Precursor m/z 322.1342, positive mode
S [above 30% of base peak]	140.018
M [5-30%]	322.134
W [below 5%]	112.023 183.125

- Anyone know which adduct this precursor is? [M+H]+
- Candidate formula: C14H19N5O2S
- What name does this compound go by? 1-[2-(3-ethyl-1H-1,2,4-triazol-5-yl)morpholin-4-yl]-3-(1,3-thiazol-4-yl)propan-1-one
- Any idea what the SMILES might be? CCc1n[nH]c(C2CN(C(=O)CCc3cscn3)CCO2)n1
- Instrument: Bruker timsTOF Pro 2
- CE: 20 eV
- Collision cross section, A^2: 170.9
